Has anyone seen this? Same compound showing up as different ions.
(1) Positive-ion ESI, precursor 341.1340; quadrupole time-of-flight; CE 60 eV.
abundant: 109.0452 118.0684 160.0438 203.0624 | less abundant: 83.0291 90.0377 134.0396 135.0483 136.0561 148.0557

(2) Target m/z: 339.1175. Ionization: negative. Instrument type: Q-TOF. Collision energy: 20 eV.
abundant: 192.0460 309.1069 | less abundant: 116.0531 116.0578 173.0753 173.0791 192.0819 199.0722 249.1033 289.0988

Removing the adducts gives 340.1267 from 341.1340 as [M+H]+; 340.1248 from 339.1175 as [M-H]-.
FORMULA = C16H21FN2O3S
FRAGMENTS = from the [M-H]- precursor, 309.1069 C15H18FN2O2S-, 173.0753 C7H13N2OS-, 116.0578 C4H8N2O2-, 116.0531 C5H10NS-
SMILES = C1CN(C(=O)C(CO)NC(=O)Cc2ccc(F)cc2)CCCS1
